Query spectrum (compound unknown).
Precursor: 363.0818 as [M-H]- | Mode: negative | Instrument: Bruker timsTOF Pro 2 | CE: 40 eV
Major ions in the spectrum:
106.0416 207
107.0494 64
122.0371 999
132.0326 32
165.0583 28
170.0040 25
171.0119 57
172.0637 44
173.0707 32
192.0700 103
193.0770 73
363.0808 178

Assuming [M-H]-, what neutral mass results? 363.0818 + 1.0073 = 364.0891 Da.
139 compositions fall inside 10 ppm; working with C17H17FN2O4S (-0.6 ppm; RDBE 10).
Diagnostic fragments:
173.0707 C10H9N2O-, loss of C7H7FO3S
171.0119 C7H7O3S-, loss of C10H9FN2O
132.0326 C7H4N2O-, loss of C10H12FO3S
107.0494 C7H7O-, loss of C10H9FN2O3S
106.0416 C7H6O-, loss of C10H10FN2O3S
All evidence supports C17H17FN2O4S with the connectivity c1(NS(=O)(=O)c2cc(C)ccc2O)ccc(F)c(NC(=O)C2CC2)c1.
